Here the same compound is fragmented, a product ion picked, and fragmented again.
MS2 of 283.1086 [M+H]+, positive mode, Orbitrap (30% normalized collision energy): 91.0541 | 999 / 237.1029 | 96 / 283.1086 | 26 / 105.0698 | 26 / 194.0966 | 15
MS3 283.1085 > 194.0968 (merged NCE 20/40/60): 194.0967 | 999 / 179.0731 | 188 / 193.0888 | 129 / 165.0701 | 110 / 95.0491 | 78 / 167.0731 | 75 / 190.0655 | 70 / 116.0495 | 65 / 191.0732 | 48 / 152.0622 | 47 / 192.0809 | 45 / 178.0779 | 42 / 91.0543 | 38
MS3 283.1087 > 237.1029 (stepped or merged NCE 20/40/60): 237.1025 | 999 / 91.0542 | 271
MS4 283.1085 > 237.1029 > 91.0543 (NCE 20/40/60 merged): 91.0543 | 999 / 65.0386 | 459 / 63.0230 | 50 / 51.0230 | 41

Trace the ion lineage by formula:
C16H15N2O3+ -(CH2O2)-> C15H13N2O+ -(C8H6N2O)-> C7H7+
1. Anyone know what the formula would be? C16H14N2O3
2. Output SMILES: O=C(O)COc1nn(Cc2ccccc2)c2ccccc12
3. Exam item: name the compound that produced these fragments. bendazac
